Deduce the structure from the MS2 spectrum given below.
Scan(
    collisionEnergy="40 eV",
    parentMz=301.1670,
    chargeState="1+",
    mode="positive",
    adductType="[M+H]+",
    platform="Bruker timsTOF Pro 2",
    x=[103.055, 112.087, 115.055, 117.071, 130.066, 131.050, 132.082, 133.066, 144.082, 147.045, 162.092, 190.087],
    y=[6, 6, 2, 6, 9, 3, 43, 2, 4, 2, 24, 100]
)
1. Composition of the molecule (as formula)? C16H20N4O2
2. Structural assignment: CCc1nnc(CN2Cc3ccccc3C(C(=O)O)C2)n1C
